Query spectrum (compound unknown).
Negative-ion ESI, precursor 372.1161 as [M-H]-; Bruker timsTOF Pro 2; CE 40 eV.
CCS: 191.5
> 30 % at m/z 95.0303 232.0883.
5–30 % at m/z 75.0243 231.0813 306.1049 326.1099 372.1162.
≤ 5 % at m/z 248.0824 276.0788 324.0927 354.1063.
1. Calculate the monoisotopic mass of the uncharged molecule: 373.1227
2. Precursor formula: C22H15FN3O2-
3. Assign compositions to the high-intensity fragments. 326.1099 C21H13FN3-, 248.0824 C15H10N3O-, 232.0883 C15H10N3-, 95.0303 C6H4F-, 75.0243 C6H3-
4. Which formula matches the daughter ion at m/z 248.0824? C15H10N3O-
5. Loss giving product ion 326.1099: CH2O2
6. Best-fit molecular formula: C22H16FN3O2
7. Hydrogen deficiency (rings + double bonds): 16
8. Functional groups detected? amide; phenol; benzene ring; aryl fluoride
9. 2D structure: Cc1ccc(NC(=O)c2cccc(F)c2)c(-c2nc3ccccc3nc2O)c1
